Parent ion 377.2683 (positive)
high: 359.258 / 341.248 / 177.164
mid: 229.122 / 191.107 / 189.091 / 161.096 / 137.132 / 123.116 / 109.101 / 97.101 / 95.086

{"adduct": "[M+H-2H2O]+", "candidate_formulas": "C23H40O6 (-0.8 ppm), C22H35F3N4 (+1.9 ppm), C20H41FO7 (-3.6 ppm); 21 CHNOPSFCl formulas within 5 ppm", "formula": "C23H40O6", "fragments": "359.258 C23H35O3+, 341.248 C23H33O2+, 177.164 C13H21+, 161.096 C11H13O+, 109.101 C8H13+", "smiles": "CC(=CC(C)CC(CO)CC(C)CC(C)C(C)O)C=C(CC(C)C(=O)O)C(=O)O", "instrument": "Orbitrap ID-X", "collision_energy": "20% (normalized)"}
